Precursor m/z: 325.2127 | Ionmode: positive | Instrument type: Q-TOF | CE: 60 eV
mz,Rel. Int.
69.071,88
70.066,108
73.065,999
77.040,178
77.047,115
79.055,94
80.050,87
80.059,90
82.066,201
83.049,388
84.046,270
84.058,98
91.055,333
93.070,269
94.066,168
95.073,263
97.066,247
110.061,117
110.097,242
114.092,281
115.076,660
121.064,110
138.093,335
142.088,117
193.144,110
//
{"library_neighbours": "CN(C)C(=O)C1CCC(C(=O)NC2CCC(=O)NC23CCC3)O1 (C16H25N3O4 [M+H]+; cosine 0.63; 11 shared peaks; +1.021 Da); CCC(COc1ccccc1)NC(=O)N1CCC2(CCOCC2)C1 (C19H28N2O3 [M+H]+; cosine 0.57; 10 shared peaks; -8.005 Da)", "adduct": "[M+H]+", "formula": "C17H28N2O4", "fragments": "138.093 C8H12NO+, 115.076 C6H11O2+, 91.055 C7H7+, 83.049 C5H7O+, 73.065 C4H9O+", "smiles": "O=C(CC(C)(C)CC(=O)OCC)NC1CCC(=O)NC1C1CC1"}
